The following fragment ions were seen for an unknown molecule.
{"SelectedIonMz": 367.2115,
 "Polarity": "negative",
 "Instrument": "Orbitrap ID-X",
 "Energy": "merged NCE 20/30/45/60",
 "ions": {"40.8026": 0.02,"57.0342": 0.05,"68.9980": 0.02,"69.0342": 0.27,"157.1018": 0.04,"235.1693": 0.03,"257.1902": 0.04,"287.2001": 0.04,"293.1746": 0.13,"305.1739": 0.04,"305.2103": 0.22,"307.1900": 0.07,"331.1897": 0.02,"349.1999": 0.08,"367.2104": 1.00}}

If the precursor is [M-H]-, then M = 367.2115 + 1.0073 = 368.2188 Da.
20 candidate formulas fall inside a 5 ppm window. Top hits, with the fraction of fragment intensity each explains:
C14H33N4O5P -0.2 ppm, 91%
C15H33ClN4O4 -0.7 ppm, 87%
C20H32O6 -3.0 ppm, 96%
C13H32N6O4S -4.9 ppm, 91%
Top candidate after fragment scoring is C20H32O6 at -3.0 ppm with RDBE 5.
Taking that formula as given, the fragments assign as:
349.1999 C20H29O5-, loss of water (H2O)
307.1900 C18H27O4-, loss of C2H4O2
305.2103 C19H29O3-, loss of CH2O3
305.1739 C18H25O4-, loss of C2H6O2
293.1746 C17H25O4-, loss of C3H6O2
257.1902 C18H25O-, loss of C2H6O5
157.1018 C12H13-, loss of C8H18O6
69.0342 C4H5O-, loss of C16H26O5
57.0342 C3H5O-, loss of C17H26O5
Product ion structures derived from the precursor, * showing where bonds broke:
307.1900 *C(=CCC1C(=C)CCC2C(C)(CO)C(O)CCC12C)C(=O)O
305.1739 *C(=CCC1C(=C)CCC2C(C)(CO)C(O)CCC12C)C(=O)O
Hence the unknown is C=C1CCC2C(C)(CO)C(O)CCC2(C)C1CC=C(C(=O)O)C(O)CO, corresponding to C20H32O6.
What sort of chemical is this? Prenol lipids / Diterpenoids
